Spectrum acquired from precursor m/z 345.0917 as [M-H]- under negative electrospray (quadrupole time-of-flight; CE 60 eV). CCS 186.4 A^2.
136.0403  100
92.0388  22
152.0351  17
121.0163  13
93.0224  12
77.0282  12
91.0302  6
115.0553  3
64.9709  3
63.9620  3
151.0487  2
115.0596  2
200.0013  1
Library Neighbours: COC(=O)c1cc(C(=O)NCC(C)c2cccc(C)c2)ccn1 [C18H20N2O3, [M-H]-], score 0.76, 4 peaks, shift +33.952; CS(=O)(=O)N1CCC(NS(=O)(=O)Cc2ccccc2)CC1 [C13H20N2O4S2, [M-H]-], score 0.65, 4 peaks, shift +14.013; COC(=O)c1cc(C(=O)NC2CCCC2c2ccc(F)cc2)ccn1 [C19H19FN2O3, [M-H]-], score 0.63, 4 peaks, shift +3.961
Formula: C17H18N2O4S
Groups: ester; methoxy; sulfonamide; benzene ring; pyridine
Smiles: COC(=O)c1ccc(S(=O)(=O)NCC2(c3ccccc3)CC2)cn1
Name: methyl 5-{[(1-phenylcyclopropyl)methyl]sulfamoyl}pyridine-2-carboxylate
